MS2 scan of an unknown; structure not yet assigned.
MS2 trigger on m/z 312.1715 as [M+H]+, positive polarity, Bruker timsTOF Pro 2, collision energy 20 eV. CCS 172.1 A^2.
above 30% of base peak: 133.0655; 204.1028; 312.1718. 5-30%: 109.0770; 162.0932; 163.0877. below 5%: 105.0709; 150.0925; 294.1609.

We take [M+H]+, so the intact neutral weighs 312.1715 - 1.0073 = 311.1642 Da.
Formula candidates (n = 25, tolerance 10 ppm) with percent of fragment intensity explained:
C11H21N9S +0.5 ppm, 99%
C15H22FN3O3 -1.0 ppm, 100%
C18H21N3O2 +2.7 ppm, 100%
C11H18FN9O +7.7 ppm, 100%
Tie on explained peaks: C18H21N3O2 vs C15H22FN3O3. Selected C18H21N3O2 at +2.7 ppm, RDBE 10.
Major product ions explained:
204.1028 C12H14NO2+, loss of C6H8N2
163.0877 C9H11N2O+, loss of C9H11NO
162.0932 C10H12NO+, loss of C8H10N2O
133.0655 C9H9O+, loss of C9H13N3O
109.0770 C6H9N2+, loss of C12H13NO2
105.0709 C8H9+, loss of C10H13N3O2
It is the C18H21N3O2 compound drawn as C(CNC(=O)c1cc(C)cc(C)c1)C(=O)NCc1cccnc1.
